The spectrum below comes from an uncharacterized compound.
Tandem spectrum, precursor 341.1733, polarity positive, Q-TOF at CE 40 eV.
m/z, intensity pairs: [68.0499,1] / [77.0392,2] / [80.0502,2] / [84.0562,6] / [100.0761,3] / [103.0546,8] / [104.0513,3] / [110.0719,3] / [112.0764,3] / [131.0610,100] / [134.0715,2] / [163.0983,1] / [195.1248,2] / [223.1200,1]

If [M+H]+ is correct, the neutral compound is 341.1733 - 1.0073 = 340.1660 Da.
Only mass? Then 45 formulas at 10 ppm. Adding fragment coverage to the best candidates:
C14H21FN6O3 +0.3 ppm, 100%
C17H20N6O2 +3.7 ppm, 100%
C12H21ClN10 +6.2 ppm, 100%
C16H24N2O6 +7.6 ppm, 100%
Tied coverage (C17H20N6O2 / C12H21ClN10). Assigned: C17H20N6O2 | +3.7 ppm | RDBE 11
Fragment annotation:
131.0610 C8H7N2+, loss of C9H14N4O2
112.0764 C6H10NO+, loss of C11H11N5O
110.0719 C5H8N3+, loss of C12H13N3O2
100.0761 C5H10NO+, loss of C12H11N5O
84.0562 C3H6N3+, loss of C14H15N3O2
Annotation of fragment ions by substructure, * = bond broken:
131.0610 *Cn1ncc2ccccc21
110.0719 *CC(*)c1nncn1C
100.0761 *C1CC(OC)CN1*
84.0562 *c1nncn1C
Solution: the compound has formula C17H20N6O2 and SMILES COC1CC(c2nncn2C)N(C(=O)Cn2ncc3ccccc32)C1.
